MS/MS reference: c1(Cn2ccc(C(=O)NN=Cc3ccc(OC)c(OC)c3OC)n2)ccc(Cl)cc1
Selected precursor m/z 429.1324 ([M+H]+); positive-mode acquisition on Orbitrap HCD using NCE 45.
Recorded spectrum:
125.015:100[C7H6Cl+] 152.047:7 167.070:7[C9H11O3+] 179.058:11 184.063:5 219.032:32[C11H8ClN2O+] 237.043:16 279.080:10
